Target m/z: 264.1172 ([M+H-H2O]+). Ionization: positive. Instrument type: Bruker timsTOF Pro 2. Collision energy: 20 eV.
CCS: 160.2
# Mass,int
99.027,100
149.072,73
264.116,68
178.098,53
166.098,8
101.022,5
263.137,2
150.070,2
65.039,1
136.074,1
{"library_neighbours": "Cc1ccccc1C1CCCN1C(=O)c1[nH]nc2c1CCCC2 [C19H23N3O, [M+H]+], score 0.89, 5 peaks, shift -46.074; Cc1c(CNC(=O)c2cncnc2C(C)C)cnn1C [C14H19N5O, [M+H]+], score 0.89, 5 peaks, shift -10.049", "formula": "C13H19N3O2S", "precursor_ion": "C13H18N3OS+", "fragments": "178.098 C9H12N3O+; 166.098 C8H12N3O+; 149.072 C8H9N2O+; 99.027 C5H7S+", "smiles": "O=C(NCC1(O)CCSC1)c1[nH]nc2c1CCCC2"}
